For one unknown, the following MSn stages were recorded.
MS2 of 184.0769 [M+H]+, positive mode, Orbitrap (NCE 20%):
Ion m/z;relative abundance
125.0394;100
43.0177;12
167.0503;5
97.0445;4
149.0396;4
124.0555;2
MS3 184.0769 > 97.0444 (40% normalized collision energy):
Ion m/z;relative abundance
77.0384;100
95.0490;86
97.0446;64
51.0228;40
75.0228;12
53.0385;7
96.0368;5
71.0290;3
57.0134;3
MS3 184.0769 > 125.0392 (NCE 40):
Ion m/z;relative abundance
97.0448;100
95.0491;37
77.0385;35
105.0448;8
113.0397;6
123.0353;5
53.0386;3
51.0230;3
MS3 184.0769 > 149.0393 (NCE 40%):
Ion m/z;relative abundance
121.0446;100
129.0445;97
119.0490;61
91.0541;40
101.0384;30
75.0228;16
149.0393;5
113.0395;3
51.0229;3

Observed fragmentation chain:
C9H11FNO2+ -(C3H5NO2)-> C6H6F+
C9H11FNO2+ -(C2H5NO)-> C7H6FO+
C9H11FNO2+ -(H5NO)-> C9H6FO+
{"formula": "C9H10FNO2", "smiles": "NC(CC(=O)O)c1cccc(F)c1"}
